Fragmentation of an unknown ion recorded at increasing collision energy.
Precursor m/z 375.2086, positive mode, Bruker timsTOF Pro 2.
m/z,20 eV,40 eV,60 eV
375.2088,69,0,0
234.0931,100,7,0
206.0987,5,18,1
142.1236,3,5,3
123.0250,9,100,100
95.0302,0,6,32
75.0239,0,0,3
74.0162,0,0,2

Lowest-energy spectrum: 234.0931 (C13H13FNO2+) on top. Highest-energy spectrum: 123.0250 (C7H4FO+) on top.
Adduct	[M+H]+
Formula	C21H27FN2O3
Smiles	N1(C(=O)c2ccc(F)cc2)CCCC(C(=O)N2CCOC3CCCCC32)C1
